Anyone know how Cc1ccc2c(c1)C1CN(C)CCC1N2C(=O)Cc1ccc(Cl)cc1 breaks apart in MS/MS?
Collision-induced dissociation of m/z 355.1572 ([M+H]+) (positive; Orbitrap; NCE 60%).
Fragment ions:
TALL (>30%): 125.015 [C7H6Cl+]	160.112 [C11H14N+] | MEDIUM (5-30%): 44.049 [C2H6N+]	58.065 [C3H8N+]	70.065 [C4H8N+]	120.080 [C8H10N+]	131.073 [C9H9N+]	144.080 [C10H10N+]	145.088 [C10H11N+]	158.096 [C11H12N+]	172.112 [C12H14N+] | SHORT (<5%): 132.080 [C9H10N+]	146.096 [C10H12N+]	157.088 [C11H11N+]	170.096 [C12H12N+]	203.154 [C13H19N2+]
